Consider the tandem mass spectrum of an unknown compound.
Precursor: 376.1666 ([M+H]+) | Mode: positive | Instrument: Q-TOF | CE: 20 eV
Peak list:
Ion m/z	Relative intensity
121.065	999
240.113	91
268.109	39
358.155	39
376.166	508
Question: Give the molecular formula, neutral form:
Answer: C22H21N3O3
Question: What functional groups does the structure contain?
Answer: amide; lactam; methoxy; benzene ring; pyridine
Question: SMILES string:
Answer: COc1ccc(CN2CCC(NC(=O)c3nccc4ccccc34)C2=O)cc1
Question: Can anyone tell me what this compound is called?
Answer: N-{1-[(4-methoxyphenyl)methyl]-2-oxopyrrolidin-3-yl}isoquinoline-1-carboxamide
